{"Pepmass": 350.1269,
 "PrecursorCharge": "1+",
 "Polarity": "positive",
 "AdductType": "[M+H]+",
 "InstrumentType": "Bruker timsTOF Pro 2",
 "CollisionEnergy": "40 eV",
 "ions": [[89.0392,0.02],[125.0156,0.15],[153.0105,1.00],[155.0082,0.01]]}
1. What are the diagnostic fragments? 125.0156 = chlorobenzyl
2. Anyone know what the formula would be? C17H20ClN3O3
3. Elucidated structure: Cc1ccc(C(=O)N2CCOC(c3nnc(C(C)C)o3)C2)c(Cl)c1
